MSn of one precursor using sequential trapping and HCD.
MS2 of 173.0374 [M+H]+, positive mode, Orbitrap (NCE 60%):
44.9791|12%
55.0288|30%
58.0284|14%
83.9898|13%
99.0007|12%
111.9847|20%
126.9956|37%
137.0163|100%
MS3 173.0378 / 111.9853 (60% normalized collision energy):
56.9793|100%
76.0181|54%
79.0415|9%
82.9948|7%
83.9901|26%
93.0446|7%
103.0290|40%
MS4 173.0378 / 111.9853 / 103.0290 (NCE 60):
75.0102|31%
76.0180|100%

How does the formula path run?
C6H9N2O2S+, minus C2H7NO gives C4H2NOS+
Q: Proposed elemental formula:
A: C6H8N2O2S
Q: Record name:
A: 5-(ethylamino)-1,3-thiazole-4-carboxylic acid
Q: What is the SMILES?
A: CCNc1scnc1C(=O)O
